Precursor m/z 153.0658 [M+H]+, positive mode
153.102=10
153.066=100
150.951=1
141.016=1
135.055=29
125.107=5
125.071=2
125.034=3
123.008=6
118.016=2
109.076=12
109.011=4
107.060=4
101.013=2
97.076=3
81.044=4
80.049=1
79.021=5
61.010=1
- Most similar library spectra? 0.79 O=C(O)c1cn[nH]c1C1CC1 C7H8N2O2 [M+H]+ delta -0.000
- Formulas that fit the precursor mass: C7H8N2O2 (-0.4 ppm)
- Formula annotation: C7H8N2O2
- What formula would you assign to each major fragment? 135.055 C7H7N2O+, 109.076 C6H9N2+, 107.060 C6H7N2+, 81.044 C4H5N2+
- Structure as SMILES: c1nn2c(c1C(=O)O)CCC2
- Instrument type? Orbitrap ID-X
- Collision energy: NCE 20
